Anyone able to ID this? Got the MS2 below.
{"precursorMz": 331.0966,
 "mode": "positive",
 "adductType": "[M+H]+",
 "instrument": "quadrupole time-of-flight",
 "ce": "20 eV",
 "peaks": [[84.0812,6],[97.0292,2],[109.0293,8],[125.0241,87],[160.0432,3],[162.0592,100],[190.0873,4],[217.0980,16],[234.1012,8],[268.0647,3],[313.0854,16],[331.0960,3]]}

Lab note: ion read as [M+H]+, so M = 331.0966 - 1.0073 = 330.0893 Da.
83 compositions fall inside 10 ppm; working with C13H18N2O6S (+2.3 ppm; RDBE 6).
Product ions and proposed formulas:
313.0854 C13H17N2O5S+, loss of water (H2O)
217.0980 C12H13N2O2+, loss of CH6O4S
190.0873 C11H12NO2+, loss of C2H7NO4S
162.0592 C6H12NO2S+, loss of C7H7NO4
160.0432 C6H10NO2S+, loss of C7H9NO4
125.0241 C6H5O3+, loss of C7H14N2O3S
109.0293 C6H5O2+, loss of C7H14N2O4S
84.0812 C5H10N+, loss of C8H9NO6S; tetrahydropyridinium (piperidine type)
Substructures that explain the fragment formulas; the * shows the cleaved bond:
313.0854 *C(=O)c1ccc(CNC(=O)C2CCCCN2S(C)(=O)=O)o1
162.0592 *C1CCCCN1S(C)(=O)=O
160.0432 *C1CCCCN1S(C)(=O)=O
125.0241 *Cc1ccc(C(=O)O)o1
Answer: 5-{[(1-methanesulfonylpiperidin-2-yl)formamido]methyl}furan-2-carboxylic acid; C13H18N2O6S; C1CCC(C(=O)NCc2ccc(C(=O)O)o2)N(S(C)(=O)=O)C1
